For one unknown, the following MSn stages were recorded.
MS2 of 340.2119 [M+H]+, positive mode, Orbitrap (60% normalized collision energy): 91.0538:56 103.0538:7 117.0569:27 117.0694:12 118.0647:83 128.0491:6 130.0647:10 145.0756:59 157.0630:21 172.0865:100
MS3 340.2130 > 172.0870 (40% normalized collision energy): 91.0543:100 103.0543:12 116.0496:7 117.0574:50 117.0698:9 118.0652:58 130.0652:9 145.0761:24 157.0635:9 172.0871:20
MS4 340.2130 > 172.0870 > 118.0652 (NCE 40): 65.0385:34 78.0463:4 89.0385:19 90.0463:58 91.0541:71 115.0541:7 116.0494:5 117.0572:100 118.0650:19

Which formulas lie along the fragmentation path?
C19H26N5O+ -(C9H16N2O)-> C10H10N3+ -(C2H2N2)-> C8H8N+
- Elemental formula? C19H25N5O
- Translate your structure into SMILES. CC(NCCCC1(C#N)CCOCC1)c1ccc(-n2cncn2)cc1
